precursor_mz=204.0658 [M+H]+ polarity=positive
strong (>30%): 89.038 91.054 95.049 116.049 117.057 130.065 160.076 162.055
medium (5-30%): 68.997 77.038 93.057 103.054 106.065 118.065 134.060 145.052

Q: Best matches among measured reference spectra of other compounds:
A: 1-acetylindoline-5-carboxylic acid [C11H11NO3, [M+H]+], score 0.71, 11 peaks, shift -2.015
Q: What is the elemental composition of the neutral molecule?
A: C11H9NO3
Q: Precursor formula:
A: C11H10NO3+
Q: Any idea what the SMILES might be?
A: Cn1c(C(=O)O)cc(=O)c2ccccc21
Q: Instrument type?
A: Orbitrap ID-X
Q: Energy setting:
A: NCE 60%
